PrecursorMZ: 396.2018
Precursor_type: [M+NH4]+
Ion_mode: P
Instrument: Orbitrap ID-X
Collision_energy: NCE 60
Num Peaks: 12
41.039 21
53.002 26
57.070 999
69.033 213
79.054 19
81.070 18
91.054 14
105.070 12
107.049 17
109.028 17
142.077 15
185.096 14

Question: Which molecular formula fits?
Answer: C20H26O7
Question: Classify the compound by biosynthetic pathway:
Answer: Terpenoids / Sesquiterpenoids
Question: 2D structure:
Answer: C=C1C(=O)OC2C1CC(=O)C(C)C(O)(C(=O)C=CC)C2OC(=O)C(C)CC
Question: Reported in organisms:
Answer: Ratibida columnifera
